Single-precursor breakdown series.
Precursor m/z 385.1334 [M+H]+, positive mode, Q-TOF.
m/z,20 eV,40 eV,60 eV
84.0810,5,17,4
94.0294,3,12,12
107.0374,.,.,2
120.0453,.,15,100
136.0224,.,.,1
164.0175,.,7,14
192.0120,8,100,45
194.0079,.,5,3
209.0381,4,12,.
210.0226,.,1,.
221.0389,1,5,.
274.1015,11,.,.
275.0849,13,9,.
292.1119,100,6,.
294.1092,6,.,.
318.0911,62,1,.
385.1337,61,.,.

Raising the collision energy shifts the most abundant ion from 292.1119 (C14H18N3O2S+) to 120.0453 (C7H6NO+).
Q: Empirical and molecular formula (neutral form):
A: C19H20N4O3S
Q: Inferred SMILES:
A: Cc1ccc(-c2nc(C(=O)N3CCC(NC(=O)c4ccc[nH]4)CC3)cs2)o1
